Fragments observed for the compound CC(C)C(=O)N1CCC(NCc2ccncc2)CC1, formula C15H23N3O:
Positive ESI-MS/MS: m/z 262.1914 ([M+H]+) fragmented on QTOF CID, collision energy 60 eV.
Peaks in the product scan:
mz = [80.0504,107.0612,108.0691,79.0425,78.0349,93.0579,92.0503,84.0814]
intensity = [100,49,28,11,4,3,2,2]
